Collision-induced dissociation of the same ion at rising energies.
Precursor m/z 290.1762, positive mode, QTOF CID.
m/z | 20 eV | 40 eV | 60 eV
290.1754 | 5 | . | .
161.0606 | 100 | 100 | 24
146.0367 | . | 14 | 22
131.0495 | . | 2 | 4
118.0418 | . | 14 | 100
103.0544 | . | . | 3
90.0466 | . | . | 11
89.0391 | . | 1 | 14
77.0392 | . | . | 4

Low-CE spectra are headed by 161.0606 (C10H9O2+); high-CE spectra are headed by 118.0418 (C8H6O+).
- Which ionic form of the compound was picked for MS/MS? [M+H]+
- Main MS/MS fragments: 161.0606 C10H9O2+, 146.0367 C9H6O2+, 118.0418 C8H6O+, 90.0466 C7H6+, 89.0391 C7H5+
- what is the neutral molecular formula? C17H23NO3
- Putative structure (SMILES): CCOC1CCN(Cc2cc3cc(OC)ccc3o2)CC1
